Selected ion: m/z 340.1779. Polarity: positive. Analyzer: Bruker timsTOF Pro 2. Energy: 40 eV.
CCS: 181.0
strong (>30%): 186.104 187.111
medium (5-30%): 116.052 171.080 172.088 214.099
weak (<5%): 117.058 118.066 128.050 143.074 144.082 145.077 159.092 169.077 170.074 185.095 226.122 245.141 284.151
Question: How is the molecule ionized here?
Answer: [M+H]+
Question: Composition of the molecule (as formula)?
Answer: C18H21N5O2
Question: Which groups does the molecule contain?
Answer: amide; pyridine; pyrazole
Question: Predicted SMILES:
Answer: Cc1cc(CN(C)C(=O)c2cc(C3CC3)nc3c2c(C)nn3C)no1
